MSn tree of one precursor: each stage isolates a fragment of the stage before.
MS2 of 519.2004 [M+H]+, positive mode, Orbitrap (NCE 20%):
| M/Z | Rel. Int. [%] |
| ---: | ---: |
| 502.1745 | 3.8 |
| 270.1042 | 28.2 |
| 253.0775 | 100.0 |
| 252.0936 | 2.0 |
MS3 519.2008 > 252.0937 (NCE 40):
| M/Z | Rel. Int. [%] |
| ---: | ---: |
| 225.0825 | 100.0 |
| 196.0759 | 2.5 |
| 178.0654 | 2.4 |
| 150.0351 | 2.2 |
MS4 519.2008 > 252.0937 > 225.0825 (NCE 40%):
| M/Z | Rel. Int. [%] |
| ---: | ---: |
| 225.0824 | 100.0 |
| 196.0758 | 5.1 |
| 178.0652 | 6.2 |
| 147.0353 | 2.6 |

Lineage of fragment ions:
C26H27F4N4O3+ -(C11H16F3NO3)-> C15H11FN3+ -(CHN)-> C14H10FN2+
1. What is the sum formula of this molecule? C26H26F4N4O3
2. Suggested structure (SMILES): NC(=O)C(CC1CC1)C(CCC(F)(F)F)C(=O)NC1N=C(c2ccccc2)c2cccc(F)c2NC1=O
